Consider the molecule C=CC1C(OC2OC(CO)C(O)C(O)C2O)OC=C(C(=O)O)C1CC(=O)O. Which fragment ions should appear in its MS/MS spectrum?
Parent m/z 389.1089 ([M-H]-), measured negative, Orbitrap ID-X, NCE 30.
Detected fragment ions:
- Intense [>30%]: 59.014 / 69.034 / 89.024 / 121.066
- Moderate [5-30%]: 71.014 / 95.050 / 101.024 / 113.024 / 119.035 / 121.029 / 139.003 / 139.076 / 165.055 / 183.066 / 209.045
- Faint [<5%]: 345.117
